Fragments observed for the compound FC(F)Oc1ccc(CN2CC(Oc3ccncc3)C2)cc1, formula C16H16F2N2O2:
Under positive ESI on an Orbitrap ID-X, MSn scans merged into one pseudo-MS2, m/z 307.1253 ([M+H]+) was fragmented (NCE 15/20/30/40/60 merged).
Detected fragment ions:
51.0229 11.5 <C4H3+>
53.0385 2.9 <C4H5+>
55.0178 4.0 <C3H3O+>
77.0385 15.7 <C6H5+>
79.0541 8.2 <C6H7+>
95.0490 18.6 <C6H7O+>
105.0446 4.8 <C6H5N2+>
107.0490 100.0 <C7H7O+>
157.0458 46.9 <C8H7F2O+>
212.0882 9.8 <C11H12F2NO+>
252.0830 15.8
307.1249 26.0 <C16H17F2N2O2+>
